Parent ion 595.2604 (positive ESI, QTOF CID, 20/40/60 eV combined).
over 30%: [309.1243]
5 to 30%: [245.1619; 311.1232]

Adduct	[2M+Na]+
Formula	C13H22N2O3S
Smiles	CNC(=O)CN1C2CC3CCC2(CS1(=O)=O)C3(C)C
